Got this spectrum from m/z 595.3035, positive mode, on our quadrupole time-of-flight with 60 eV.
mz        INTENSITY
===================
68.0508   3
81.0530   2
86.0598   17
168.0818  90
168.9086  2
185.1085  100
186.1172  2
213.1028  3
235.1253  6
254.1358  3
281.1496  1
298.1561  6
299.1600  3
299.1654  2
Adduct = [2M+H]+
Neutral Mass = 297.1477
Formula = C17H19N3O2
Fragments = 298.1561 C17H20N3O2+; 235.1253 C16H15N2+; 213.1028 C13H13N2O+; 185.1085 C12H13N2+; 168.0818 C12H10N+; 86.0598 C4H8NO+; 68.0508 C4H6N+
Groups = amide, alcohol, secondary amine, benzene ring, pyridine, pyrrolidine
Smiles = c1ccnc(-c2cccc(CNC(=O)C3CC(O)CN3)c2)c1
